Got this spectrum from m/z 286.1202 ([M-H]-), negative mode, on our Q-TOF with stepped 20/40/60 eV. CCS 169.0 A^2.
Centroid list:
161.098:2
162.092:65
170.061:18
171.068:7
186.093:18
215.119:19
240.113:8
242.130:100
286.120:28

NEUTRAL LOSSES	CO2 (carbon dioxide) to 242.130; CH2O2 (formic acid (or H2O + CO)) to 240.113
FORMULA	C15H17N3O3
SMILES	CC(C)c1cccc(C(=O)Nc2cnn(CC(=O)O)c2)c1
